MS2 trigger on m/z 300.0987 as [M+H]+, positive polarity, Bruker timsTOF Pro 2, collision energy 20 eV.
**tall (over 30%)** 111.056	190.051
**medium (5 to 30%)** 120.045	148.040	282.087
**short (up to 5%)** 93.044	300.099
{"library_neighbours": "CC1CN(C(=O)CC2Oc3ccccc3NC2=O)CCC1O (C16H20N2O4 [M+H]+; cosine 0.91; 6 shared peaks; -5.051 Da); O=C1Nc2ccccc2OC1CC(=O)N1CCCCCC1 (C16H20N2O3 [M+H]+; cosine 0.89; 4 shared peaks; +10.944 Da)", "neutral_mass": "299.0906", "formula": "C15H13N3O4", "fragments": "282.087 C15H12N3O3+, 190.051 C10H8NO3+, 111.056 C5H7N2O+", "neutral_losses": "H2O (water) to 282.087", "smiles": "O=C(CC1Oc2ccccc2NC1=O)Nc1cccnc1O", "name": "N-(2-hydroxypyridin-3-yl)-2-(3-oxo-3,4-dihydro-2H-1,4-benzoxazin-2-yl)acetamide"}
